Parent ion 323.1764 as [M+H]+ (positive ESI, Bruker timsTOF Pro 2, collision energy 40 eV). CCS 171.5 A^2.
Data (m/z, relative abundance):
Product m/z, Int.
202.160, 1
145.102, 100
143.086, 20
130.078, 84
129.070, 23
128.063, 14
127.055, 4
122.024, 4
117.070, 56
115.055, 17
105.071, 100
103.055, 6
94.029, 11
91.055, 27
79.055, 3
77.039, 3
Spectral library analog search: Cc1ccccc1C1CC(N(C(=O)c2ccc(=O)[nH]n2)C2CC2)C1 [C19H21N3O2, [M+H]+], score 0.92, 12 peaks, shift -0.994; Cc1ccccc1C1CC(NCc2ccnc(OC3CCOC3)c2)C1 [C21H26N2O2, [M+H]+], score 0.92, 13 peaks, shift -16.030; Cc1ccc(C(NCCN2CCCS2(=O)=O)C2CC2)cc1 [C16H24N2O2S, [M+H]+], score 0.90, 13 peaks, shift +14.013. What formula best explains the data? C20H22N2O2. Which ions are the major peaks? 145.102 C11H13+, 130.078 C10H10+, 117.070 C9H9+, 105.071 C8H9+, 91.055 C7H7+. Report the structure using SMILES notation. c1(C2CC(N(C(=O)c3ncccc3O)C3CC3)C2)ccccc1C.
